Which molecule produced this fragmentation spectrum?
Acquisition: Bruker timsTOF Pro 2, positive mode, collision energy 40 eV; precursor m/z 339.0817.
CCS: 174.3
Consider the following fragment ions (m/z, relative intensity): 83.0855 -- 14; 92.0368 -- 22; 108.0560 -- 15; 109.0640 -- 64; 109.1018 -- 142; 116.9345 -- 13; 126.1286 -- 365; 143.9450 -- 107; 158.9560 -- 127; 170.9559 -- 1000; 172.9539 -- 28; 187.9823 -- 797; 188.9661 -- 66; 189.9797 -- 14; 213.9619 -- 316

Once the [M+H]+ adduct is accounted for, M = 339.0817 - 1.0073 = 338.0744 Da.
Allowing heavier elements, C14H19BrN4O fits at +0.6 ppm (RDBE 7).
What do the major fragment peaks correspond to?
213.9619 C6H5BrN3O+, loss of C8H15N
187.9823 C5H7BrN3+, loss of C9H13NO
170.9559 C5H4BrN2+, loss of C9H16N2O
158.9560 C4H4BrN2+, loss of C10H16N2O
126.1286 C8H16N+, loss of C6H4BrN3O
109.1018 C8H13+, loss of C6H7BrN4O
109.0640 C7H9O+, loss of C7H11BrN4
These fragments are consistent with 1-[(5-bromopyrimidin-2-yl)methyl]-3-{spiro[2.5]octan-1-yl}urea, C14H19BrN4O (O=C(NCc1ncc(Br)cn1)NC1CC12CCCCC2).
